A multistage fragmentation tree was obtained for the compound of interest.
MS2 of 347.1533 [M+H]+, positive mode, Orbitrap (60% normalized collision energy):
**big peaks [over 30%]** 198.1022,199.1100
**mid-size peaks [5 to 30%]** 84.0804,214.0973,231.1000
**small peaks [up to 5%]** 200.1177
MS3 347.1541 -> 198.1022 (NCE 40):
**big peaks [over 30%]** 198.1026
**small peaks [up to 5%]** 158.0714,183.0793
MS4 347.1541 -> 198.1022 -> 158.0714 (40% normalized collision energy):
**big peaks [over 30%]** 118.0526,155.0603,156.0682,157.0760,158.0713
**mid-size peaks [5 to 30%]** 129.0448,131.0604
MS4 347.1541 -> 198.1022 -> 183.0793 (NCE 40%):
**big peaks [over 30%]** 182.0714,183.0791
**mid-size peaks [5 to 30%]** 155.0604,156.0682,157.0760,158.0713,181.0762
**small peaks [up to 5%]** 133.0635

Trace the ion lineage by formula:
C17H23N4O2S+ -(C5H11NO2S)-> C12H12N3+ -(C3H4)-> C9H8N3+
C17H23N4O2S+ -(C5H11NO2S)-> C12H12N3+ -(CH3)-> C11H9N3+
Question: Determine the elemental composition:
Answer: C17H22N4O2S
Question: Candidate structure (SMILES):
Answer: Cc1cc(C)nc(Nc2ccc(S(=O)(=O)N3CCCCC3)cc2)n1
